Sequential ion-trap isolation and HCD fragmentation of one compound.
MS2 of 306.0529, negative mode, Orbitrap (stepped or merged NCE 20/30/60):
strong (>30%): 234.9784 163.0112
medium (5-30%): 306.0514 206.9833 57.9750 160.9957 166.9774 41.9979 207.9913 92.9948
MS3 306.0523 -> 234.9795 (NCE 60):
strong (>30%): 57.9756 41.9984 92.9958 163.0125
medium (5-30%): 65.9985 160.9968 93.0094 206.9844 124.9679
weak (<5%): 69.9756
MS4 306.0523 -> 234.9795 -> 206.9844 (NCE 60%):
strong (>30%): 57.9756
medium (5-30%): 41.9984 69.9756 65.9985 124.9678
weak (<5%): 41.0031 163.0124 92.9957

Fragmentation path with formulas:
C11H11F3N3O2S- -(C4H9N)-> C7H2F3N2O2S- -(CO)-> C6H2F3N2OS-
Identify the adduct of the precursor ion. [M-H]-. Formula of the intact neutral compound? C11H12F3N3O2S. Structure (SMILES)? FC(F)(F)c1cc(=O)nc(SCC(=O)N2CCCC2)[nH]1.
